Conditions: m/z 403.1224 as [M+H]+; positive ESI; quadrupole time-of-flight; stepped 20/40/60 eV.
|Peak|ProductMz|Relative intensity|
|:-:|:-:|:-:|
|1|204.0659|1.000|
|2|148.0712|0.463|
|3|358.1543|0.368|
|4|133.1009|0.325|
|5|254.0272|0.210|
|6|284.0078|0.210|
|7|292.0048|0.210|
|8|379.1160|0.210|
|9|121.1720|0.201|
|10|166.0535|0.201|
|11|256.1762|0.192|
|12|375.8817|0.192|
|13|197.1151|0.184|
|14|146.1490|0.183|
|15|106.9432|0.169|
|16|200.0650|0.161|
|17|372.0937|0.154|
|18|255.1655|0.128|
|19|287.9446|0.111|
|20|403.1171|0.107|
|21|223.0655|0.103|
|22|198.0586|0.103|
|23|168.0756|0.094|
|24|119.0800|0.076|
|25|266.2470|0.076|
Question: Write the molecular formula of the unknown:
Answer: C21H20ClFN2O3
Question: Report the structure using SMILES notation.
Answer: O=C1CCOc2ccccc2N1CC(=O)N(Cc1c(F)cccc1Cl)C1CC1
